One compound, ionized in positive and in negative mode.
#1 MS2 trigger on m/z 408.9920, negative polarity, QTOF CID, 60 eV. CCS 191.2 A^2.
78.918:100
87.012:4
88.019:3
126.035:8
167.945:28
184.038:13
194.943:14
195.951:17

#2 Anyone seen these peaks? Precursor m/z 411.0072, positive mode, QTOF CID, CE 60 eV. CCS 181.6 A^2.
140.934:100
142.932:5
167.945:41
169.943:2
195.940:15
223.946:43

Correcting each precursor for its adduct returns 409.9993 from 408.9920 as [M-H]-; 409.9999 from 411.0072 as [M+H]+.
1. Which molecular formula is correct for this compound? C16H10BrF3N4O
2. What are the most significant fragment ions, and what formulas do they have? from the [M+H]+ precursor, 223.946 C7H3BrN3O+
3. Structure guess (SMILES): c1(Br)cc(C(=O)N2CCc3c2cccc3C(F)(F)F)c2[nH]nnc2c1
4. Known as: 5-bromo-7-[4-(trifluoromethyl)-2,3-dihydro-1H-indole-1-carbonyl]-1H-1,2,3-benzotriazole
